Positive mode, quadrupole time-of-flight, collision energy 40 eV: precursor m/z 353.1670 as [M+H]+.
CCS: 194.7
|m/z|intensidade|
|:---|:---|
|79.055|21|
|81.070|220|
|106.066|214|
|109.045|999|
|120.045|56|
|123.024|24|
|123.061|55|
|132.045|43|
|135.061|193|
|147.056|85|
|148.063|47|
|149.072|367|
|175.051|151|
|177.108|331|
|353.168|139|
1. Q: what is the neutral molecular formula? C21H21FN2O2
2. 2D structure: O=C1NCc2ccc(NC(=O)C3(c4cccc(F)c4)CCCCC3)cc21
3. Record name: 1-(3-fluorophenyl)-N-(3-oxo-2,3-dihydro-1H-isoindol-5-yl)cyclohexane-1-carboxamide
